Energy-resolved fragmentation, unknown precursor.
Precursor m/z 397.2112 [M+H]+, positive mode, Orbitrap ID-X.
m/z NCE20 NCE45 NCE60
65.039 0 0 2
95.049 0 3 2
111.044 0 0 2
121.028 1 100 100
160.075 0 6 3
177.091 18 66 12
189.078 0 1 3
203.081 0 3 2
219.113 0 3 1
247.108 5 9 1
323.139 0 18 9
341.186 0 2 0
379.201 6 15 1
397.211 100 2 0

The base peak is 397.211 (C23H29N2O4+) when the collision energy is low and 121.028 (C7H5O2+) when it is high.
Fragments: 379.201 C23H27N2O3+, 323.139 C19H19N2O3+, 177.091 C11H13O2+, 121.028 C7H5O2+
Formula: C23H28N2O4
Smiles: CCCCOc1ccc(C(=O)Nc2ccc(OC)c(N3CCCCC3=O)c2)cc1
